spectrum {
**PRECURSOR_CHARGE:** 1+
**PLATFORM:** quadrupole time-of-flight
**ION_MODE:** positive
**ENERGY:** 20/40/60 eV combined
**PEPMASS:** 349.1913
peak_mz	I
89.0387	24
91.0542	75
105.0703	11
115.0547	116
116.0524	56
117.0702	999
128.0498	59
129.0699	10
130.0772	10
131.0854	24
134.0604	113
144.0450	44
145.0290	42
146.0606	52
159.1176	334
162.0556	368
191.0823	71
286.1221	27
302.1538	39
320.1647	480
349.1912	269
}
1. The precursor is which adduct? [M+H]+
2. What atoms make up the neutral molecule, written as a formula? C22H24N2O2
3. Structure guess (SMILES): CC1(CNC(=O)C2CNC(=O)c3ccccc32)CCCc2ccccc21
